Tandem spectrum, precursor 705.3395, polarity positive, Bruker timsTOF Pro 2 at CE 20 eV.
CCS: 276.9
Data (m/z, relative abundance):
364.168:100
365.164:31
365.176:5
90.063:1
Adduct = [2M+Na]+
Formula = C19H23N3O3
